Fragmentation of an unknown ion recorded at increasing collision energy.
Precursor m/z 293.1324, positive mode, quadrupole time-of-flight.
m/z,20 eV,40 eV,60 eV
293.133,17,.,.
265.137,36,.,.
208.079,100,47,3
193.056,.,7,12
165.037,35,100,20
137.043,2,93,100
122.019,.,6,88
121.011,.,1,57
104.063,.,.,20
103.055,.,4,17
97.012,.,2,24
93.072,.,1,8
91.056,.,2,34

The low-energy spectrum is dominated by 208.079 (C11H14NOS+), the high-energy spectrum by 137.043 (C8H9S+).
{"adduct": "[M+H]+", "fragments": "265.137 C14H21N2OS+, 208.079 C11H14NOS+, 193.056 C10H11NOS+, 165.037 C9H9OS+, 137.043 C8H9S+, 122.019 C7H6S+, 121.011 C7H5S+, 103.055 C8H7+", "formula": "C15H20N2O2S", "smiles": "CCC1C(=O)NCCN1C(=O)c1cc(SC)ccc1C"}
